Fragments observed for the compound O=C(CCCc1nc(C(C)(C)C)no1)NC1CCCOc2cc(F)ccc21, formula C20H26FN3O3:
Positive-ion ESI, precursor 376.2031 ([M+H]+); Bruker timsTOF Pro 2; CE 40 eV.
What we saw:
165.072, 100
109.045, 24
137.077, 15
125.041, 10
CCS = 195.0
